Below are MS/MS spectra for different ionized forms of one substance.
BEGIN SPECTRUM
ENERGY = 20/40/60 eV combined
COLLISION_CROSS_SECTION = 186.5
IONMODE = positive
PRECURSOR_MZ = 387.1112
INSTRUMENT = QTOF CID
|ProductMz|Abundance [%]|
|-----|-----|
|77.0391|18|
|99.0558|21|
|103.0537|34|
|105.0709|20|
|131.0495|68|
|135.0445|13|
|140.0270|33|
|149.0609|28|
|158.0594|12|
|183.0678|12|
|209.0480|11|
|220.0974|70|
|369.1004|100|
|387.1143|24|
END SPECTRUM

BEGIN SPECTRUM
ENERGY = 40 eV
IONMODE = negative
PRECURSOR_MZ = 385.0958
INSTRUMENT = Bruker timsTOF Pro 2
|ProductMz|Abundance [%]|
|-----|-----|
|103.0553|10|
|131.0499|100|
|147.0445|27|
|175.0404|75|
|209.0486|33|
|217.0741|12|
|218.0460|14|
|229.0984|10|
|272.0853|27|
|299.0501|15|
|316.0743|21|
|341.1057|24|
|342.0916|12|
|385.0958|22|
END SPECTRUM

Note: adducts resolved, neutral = 386.1039 from 387.1112 as [M+H]+, 386.1031 from 385.0958 as [M-H]-.
{"formula": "C20H19ClN2O4", "fragments": "from the [M-H]- precursor, 272.0853 C16H15ClNO-; 209.0486 C10H10ClN2O-; 175.0404 C10H7O3-; 147.0445 C9H7O2-; 131.0499 C9H7O-", "smiles": "O=C(O)c1ccc(CCC(=O)N2CCNC(=O)C2c2ccccc2Cl)cc1"}
